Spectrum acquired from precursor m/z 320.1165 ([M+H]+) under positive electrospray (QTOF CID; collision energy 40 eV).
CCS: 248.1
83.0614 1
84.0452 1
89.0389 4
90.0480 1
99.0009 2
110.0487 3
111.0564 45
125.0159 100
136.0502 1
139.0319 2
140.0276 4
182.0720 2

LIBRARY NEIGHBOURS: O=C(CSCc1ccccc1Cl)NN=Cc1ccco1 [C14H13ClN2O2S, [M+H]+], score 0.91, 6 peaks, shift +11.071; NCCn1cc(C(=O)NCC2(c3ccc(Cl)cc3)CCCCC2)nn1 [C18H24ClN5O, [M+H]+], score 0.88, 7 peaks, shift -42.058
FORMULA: C16H18ClN3O2
PRECURSOR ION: C16H19ClN3O2+
FRAGMENTS: 140.0276 C7H7ClN+, 125.0159 C7H6Cl+, 111.0564 C5H7N2O+, 89.0389 C7H5+
SMILES: COc1nccc(C(=O)N(Cc2cccc(Cl)c2)C(C)C)n1
